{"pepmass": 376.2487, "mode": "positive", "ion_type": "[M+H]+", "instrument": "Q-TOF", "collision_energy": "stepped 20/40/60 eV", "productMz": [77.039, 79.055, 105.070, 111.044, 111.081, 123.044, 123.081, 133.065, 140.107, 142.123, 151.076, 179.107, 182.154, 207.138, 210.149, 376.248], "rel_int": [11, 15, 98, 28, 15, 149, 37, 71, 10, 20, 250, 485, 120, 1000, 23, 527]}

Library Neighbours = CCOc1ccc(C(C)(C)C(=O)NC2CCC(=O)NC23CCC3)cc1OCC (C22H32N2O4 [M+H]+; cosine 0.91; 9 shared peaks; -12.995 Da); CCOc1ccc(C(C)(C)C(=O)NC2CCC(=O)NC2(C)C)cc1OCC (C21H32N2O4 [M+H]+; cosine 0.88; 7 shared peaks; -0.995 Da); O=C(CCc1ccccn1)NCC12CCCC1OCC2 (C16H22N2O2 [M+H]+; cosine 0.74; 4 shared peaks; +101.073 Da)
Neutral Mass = 375.2410
Formula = C22H33NO4
Smiles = CCOc1ccc(C(C)(C)C(=O)N2CCC3(CCCOC3)C2)cc1OCC
